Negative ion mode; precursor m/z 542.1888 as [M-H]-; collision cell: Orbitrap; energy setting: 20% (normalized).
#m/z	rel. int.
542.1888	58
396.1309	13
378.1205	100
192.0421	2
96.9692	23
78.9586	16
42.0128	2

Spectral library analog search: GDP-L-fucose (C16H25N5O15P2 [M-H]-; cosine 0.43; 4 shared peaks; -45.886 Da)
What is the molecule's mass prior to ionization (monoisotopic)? 543.1982
Formula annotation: C23H34N3O10P
Loss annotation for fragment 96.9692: C23H31N3O6
What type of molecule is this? Amino acids, peptides, and analogues
Present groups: carboxylic acid; amide; alcohol; benzene ring; indole
Annotation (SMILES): CC(C)CC(NP(=O)(O)OC1OC(C)C(O)C(O)C1O)C(=O)NC(Cc1c[nH]c2ccccc12)C(=O)O
Which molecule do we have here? phosphoramidon
Which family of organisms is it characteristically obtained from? Streptomycetaceae
